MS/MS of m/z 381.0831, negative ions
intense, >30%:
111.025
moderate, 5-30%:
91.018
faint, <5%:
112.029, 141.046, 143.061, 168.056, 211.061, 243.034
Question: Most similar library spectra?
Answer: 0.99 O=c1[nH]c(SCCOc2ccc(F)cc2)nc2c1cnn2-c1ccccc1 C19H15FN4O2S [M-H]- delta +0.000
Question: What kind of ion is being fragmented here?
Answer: [M-H]-
Question: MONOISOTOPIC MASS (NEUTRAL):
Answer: 382.0900
Question: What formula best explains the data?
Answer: C19H15FN4O2S
Question: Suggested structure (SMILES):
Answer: n1(-c2ccccc2)ncc2c(=O)[nH]c(SCCOc3ccccc3F)nc21
Question: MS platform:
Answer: Bruker timsTOF Pro 2
Question: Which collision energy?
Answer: 60 eV
Question: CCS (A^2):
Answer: 188.1
